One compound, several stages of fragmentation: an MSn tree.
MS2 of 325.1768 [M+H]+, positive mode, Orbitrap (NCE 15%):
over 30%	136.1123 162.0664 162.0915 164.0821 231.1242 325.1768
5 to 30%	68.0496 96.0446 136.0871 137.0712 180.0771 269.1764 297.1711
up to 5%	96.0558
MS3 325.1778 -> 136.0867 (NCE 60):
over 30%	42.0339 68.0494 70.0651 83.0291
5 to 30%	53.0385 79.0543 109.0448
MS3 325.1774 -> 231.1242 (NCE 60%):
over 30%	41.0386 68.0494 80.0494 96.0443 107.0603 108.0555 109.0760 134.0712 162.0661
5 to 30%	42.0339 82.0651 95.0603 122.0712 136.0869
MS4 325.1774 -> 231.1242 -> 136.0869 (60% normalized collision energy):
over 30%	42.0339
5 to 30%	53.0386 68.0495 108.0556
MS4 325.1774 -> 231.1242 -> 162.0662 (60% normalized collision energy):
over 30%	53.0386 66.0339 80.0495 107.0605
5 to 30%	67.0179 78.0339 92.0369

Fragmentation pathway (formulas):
C17H21N6O+ -(C5H6N2)-> C12H15N4O+ -(C4H7N)-> C8H8N3O+
Formula: C17H20N6O
Smiles: n1(C)cc(-n2nnc(C(=O)N3CC4C5C=CC(C5)C4C3)c2C)cn1
